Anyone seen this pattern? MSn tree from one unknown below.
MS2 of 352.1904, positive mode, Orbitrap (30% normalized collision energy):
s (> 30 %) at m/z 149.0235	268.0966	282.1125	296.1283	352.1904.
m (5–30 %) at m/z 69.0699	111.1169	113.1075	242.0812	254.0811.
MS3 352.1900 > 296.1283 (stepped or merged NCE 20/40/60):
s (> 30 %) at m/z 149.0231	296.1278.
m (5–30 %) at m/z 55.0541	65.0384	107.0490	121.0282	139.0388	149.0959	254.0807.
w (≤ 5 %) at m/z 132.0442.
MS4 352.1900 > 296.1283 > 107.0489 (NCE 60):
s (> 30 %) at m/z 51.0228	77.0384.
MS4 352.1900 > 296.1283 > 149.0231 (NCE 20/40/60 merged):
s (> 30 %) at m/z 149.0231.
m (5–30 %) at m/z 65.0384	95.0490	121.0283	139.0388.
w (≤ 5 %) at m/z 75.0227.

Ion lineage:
C22H26NO3+ -(C4H8)-> C18H18NO3+ -(C11H11NO2)-> C7H7O+
C22H26NO3+ -(C4H8)-> C18H18NO3+ -(C10H13N)-> C8H5O3+
- Which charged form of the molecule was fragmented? [M+H]+
- What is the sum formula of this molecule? C22H25NO3
- Compound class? Benzenoids / Tetralins
- Structure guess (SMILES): CC1(C)CCC(C)(C)c2cc(NC(=O)c3ccc(C(=O)O)cc3)ccc21
- Identity: Tamibarotene
